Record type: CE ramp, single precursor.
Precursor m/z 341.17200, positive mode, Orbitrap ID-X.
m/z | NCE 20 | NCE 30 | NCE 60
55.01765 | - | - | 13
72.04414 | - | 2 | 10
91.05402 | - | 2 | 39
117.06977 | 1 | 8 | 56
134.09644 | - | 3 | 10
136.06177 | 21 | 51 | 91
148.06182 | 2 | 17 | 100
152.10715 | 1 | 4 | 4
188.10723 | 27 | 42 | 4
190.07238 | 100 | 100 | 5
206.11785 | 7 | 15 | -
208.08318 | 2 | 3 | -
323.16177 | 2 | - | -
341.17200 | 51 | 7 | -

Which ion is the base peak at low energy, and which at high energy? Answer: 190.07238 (C8H8N5O+) and 148.06182 (C6H6N5+), respectively.
Adduct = [M+H]+
Fragments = 206.11785 C12H16NO2+; 190.07238 C8H8N5O+; 188.10723 C12H14NO+; 148.06182 C6H6N5+; 136.06177 C5H6N5+; 134.09644 C9H12N+; 117.06977 C9H9+; 91.05402 C7H7+
Formula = C17H20N6O2
Class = Organic acids and derivatives / Carboxylic acids and derivatives
Smiles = C(=O)(CCNc1ncnc2nc[nH]c12)NC(CO)Cc1ccccc1
Name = N-(1-hydroxy-3-phenylpropan-2-yl)-3-(9H-purin-6-ylamino)propanamide
